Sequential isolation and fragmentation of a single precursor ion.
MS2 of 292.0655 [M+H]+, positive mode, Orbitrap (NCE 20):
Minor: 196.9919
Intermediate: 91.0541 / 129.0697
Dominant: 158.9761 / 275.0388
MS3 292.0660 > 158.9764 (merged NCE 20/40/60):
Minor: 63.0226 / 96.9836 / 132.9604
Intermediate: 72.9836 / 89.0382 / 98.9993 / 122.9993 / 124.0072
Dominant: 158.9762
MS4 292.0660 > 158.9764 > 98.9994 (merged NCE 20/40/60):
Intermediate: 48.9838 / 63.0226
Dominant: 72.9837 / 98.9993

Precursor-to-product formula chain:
C16H16Cl2N+ -(C9H11N)-> C7H5Cl2+ -(C2HCl)-> C5H4Cl+
FORMULA: C16H15Cl2N
CLASS: Tetralins
SMILES: NC1CCC(c2ccc(Cl)c(Cl)c2)c2ccccc21
NAME: Dasotraline
